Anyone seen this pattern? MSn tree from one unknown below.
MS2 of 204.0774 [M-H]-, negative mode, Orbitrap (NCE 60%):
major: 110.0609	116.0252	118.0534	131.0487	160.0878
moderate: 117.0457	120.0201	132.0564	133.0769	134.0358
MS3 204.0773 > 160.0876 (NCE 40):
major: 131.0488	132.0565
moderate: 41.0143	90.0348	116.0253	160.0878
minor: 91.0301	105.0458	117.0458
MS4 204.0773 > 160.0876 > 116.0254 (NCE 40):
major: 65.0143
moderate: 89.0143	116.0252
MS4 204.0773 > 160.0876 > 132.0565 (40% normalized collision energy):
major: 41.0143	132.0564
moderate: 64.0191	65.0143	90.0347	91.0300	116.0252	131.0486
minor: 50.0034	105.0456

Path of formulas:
C10H10N3O2- -(CO2)-> C9H10N3- -(C3H8)-> C6H2N3-
C10H10N3O2- -(CO2)-> C9H10N3- -(C2H4)-> C7H6N3-
- MolecularFormula: C10H11N3O2
- Resolved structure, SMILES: CCn1ncc2c(C(=O)O)cc(C)nc21
- Which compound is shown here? 1-ethyl-6-methyl-1H-pyrazolo[3,4-b]pyridine-4-carboxylic acid
